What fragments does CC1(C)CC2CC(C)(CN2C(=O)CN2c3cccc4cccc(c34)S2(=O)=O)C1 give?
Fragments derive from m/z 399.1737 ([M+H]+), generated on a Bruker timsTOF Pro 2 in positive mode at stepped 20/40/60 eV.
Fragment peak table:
95.086 | 0.10 = C7H11+ / 127.055 | 0.15 = C10H7+ / 137.133 | 0.11 = C10H17+ / 154.066 | 0.15 = C11H8N+ / 218.028 | 0.82 = C11H8NO2S+ / 399.176 | 1.00 = C22H27N2O3S+
CCS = 192.2
